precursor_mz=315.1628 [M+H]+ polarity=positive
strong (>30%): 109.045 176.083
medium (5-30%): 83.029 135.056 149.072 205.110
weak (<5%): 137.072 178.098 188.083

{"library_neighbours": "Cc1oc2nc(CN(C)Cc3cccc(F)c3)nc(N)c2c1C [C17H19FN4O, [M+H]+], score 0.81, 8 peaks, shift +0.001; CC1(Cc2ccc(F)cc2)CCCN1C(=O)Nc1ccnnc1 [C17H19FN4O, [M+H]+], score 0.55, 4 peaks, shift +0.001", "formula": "C17H19FN4O", "precursor_ion": "C17H20FN4O+", "fragments": "205.110 C10H13N4O+; 178.098 C9H12N3O+; 176.083 C9H10N3O+; 149.072 C8H9N2O+; 109.045 C7H6F+", "groups": "tertiary amine, benzene ring, furan, pyrimidine, aryl fluoride", "smiles": "Cc1oc2nc(CN(C)Cc3ccc(F)cc3)nc(N)c2c1C", "instrument": "Bruker timsTOF Pro 2", "collision_energy": "40 eV"}
